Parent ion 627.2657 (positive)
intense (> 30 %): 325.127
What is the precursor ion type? [2M+Na]+
State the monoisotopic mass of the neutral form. 302.1379
Assigned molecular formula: C15H18N4O3
Key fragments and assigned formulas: 325.127 C15H18N4NaO3+
Instrument: Bruker timsTOF Pro 2
CE: 20 eV
Collision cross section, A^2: 258.8
